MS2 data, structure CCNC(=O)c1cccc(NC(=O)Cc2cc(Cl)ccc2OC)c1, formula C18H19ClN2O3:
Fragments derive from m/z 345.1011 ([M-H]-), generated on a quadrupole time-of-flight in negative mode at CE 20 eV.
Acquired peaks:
[118.030]=0.08[C7H4NO-] [140.003]=0.32[C7H5ClO-] [155.027]=0.26[C8H8ClO-] [189.067]=1.00[C10H9N2O2-] [313.076]=0.21[C17H14ClN2O2-]
[345.102]=0.20[C18H18ClN2O3-]
Ion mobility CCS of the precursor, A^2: 187.5
